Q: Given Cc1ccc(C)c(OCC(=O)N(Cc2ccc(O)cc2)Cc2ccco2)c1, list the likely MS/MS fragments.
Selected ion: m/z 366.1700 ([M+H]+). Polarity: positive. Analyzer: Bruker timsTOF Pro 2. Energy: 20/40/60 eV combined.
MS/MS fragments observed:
m/z	I(rel)	label
77.0400	8	C6H5+
79.0558	2	C6H7+
81.0348	55	C5H5O+
105.0713	4	C8H9+
107.0502	100	C7H7O+
135.0814	10	C9H11O+
163.0761	11	C10H11O2+
192.1028	40	C11H14NO2+
260.1290	44	C15H18NO3+
366.1707	5	C22H24NO4+
CCS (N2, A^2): 192.3
